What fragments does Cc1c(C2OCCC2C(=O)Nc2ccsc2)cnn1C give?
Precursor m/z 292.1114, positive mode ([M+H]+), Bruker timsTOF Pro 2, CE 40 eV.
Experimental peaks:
x <- c(97.077, 98.007, 100.022, 108.081, 109.077, 126.002, 137.108, 149.108, 160.022, 167.119, 178.033, 206.075)
abundance <- c(258, 952, 538, 149, 420, 1000, 194, 519, 167, 444, 153, 140)
assignment <- c("C5H9N2+", "C4H4NS+", "C4H6NS+", NA, "C6H9N2+", "C5H4NOS+", "C8H13N2+", "C9H13N2+", "C9H6NS+", "C9H15N2O+", "C9H8NOS+", "C10H12N3S+")
